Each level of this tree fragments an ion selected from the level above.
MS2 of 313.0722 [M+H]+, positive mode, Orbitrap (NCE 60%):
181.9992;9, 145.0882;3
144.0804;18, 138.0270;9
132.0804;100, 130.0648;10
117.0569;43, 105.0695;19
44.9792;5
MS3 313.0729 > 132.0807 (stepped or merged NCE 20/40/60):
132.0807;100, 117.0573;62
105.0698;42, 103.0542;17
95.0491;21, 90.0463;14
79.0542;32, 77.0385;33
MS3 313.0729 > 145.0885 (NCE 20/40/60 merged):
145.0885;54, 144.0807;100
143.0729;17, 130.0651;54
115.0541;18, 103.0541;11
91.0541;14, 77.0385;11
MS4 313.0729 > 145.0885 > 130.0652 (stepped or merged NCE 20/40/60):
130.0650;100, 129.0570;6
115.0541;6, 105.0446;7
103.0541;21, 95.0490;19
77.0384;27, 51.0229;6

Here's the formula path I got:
C13H12F3N4S+ -(C4H2F3N3S)-> C9H10N+
1. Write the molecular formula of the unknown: C13H11F3N4S
2. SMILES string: Cc1ccc(C2=Nn3c(nnc3C(F)(F)F)SC2)c(C)c1
